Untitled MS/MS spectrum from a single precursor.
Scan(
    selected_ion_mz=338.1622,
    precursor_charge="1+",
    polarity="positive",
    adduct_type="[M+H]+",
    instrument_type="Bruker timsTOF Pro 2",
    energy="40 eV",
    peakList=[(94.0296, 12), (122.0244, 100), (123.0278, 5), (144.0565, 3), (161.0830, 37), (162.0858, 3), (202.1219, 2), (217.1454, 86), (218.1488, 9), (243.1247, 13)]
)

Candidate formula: C18H19N5O2. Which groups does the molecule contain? amide; phenol; pyridine; pyrazole. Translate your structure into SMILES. CC(C)(C)c1cc(NC(=O)c2ccc(O)nc2)n(-c2ccccn2)n1.
